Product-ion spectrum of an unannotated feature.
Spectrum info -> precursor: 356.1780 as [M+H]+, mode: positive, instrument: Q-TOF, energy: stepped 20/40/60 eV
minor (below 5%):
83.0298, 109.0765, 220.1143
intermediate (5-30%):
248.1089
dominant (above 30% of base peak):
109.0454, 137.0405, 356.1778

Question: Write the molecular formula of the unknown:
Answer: C20H22FN3O2
Question: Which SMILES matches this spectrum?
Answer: C1C(C(=O)Nc2ccc(C)cn2)CCCN1C(=O)c1ccc(F)cc1C
Question: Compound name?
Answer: 1-(4-fluoro-2-methylbenzoyl)-N-(5-methylpyridin-2-yl)piperidine-3-carboxamide
